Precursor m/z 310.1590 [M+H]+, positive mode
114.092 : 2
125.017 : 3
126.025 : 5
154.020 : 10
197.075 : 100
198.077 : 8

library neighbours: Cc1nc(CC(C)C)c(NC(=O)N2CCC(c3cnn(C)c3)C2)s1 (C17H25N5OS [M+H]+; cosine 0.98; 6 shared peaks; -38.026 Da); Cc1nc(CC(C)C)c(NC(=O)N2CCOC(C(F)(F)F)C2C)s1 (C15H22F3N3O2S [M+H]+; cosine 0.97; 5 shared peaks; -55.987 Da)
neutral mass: 309.1511
formula: C15H23N3O2S
smiles: Cc1nc(CC(C)C)c(NC(=O)N2C3CCC2COC3)s1
name: N-[2-methyl-4-(2-methylpropyl)-1,3-thiazol-5-yl]-3-oxa-8-azabicyclo[3.2.1]octane-8-carboxamide
instrument: Bruker timsTOF Pro 2
collision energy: 40 eV
ccs: 177.1
